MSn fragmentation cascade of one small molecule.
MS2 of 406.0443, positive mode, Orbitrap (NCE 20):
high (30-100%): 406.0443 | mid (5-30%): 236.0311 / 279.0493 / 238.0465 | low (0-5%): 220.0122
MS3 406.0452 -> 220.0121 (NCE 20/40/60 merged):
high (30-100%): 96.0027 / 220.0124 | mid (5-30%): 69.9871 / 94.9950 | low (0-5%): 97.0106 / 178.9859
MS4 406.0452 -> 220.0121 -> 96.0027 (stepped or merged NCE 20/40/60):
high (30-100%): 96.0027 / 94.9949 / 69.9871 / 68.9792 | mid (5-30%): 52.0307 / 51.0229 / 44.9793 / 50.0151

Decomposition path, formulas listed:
C18H17ClN3O2S2+ -(C8H9ClNO2)-> C10H8N2S2+ -(C5H4N2S)-> C5H4S+
Question: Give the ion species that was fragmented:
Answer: [M+H]+
Question: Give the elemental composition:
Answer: C18H16ClN3O2S2
Question: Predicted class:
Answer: Benzenoids > Phenol ethers
Question: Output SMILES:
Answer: Cc1nc(-c2nc3c(s2)CN(C(=O)COc2ccc(Cl)cc2)CC3)cs1
Question: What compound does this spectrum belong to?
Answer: GNF-Pf-2618
